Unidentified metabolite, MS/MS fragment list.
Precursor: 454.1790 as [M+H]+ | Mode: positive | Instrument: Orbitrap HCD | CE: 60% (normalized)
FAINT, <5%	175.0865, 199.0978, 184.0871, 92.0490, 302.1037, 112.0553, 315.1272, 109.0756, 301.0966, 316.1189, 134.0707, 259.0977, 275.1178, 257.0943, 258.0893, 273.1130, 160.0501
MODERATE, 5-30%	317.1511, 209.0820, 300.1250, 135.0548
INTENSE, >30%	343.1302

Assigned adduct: [M+H]+. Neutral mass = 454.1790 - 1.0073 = 453.1717 Da.
Within 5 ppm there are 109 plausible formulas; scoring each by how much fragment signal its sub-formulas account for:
C22H29F2N3OS2 -0.6 ppm, 98%
C25H20FN7O +0.9 ppm, 99%
C17H21F6N7O +1.2 ppm, 98%
C21H25F2N3O6 +1.3 ppm, 98%
C22H21F2N7O2 -1.7 ppm, 99%
No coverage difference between C25H20FN7O and C22H21F2N7O2 was observed; formula = C25H20FN7O (+0.9 ppm, RDBE 19).
Here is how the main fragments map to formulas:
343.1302 C19H15N6O+, loss of C6H6FN
317.1511 C18H17N6+, loss of C7H4FNO
209.0820 C12H9N4+, loss of C13H12FN3O
135.0548 C7H7N2O+, loss of C18H14FN5
The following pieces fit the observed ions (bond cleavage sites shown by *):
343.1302 *C(=O)Nc1cccc(Nc2ncnc3cc(-c4cnn(C)c4)ccc23)c1
317.1511 *Nc1cccc(Nc2ncnc3cc(-c4cnn(C)c4)ccc23)c1
209.0820 *c1ncnc2cc(-c3cnn(C)c3)ccc12
Pretty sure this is SP-96, C25H20FN7O, SMILES c1cc(F)cc(NC(=O)Nc2cccc(Nc3ncnc4cc(-c5cnn(C)c5)ccc34)c2)c1.
